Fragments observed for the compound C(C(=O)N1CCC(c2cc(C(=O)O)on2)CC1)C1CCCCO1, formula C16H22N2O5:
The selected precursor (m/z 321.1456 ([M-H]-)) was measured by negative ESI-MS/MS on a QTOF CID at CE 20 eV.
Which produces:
picco 97.066: 49 C6H9O- / picco 125.061: 193 C7H9O2- / picco 142.088: 24 C7H12NO2- / picco 151.088: 60 C8H11N2O- / picco 205.133: 99 C12H17N2O- / picco 235.146: 999 C13H19N2O2- / picco 321.148: 164 C16H21N2O5-
Ion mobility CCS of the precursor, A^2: 192.8
